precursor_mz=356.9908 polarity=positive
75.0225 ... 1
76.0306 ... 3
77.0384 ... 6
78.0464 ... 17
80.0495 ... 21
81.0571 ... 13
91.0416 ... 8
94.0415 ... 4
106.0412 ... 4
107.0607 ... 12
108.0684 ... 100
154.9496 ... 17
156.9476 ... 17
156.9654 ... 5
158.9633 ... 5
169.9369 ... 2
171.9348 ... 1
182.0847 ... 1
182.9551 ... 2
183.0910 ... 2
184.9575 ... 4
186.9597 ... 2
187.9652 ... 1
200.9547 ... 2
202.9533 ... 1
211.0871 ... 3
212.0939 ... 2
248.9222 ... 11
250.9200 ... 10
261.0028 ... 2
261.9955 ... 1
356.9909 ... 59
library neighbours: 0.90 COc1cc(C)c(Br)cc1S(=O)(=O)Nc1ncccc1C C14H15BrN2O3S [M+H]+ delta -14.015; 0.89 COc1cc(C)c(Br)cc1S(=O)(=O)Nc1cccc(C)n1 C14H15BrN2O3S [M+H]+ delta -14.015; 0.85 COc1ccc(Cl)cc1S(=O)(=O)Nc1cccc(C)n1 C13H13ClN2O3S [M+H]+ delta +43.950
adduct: [M+H]+
formula: C13H13BrN2O3S
diagnostic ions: 77.0384 = phenyl
smiles: COc1ccc(Br)cc1S(=O)(=O)Nc1ncccc1C
instrument: Bruker timsTOF Pro 2
collision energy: 20/40/60 eV combined
ccs: 167.9
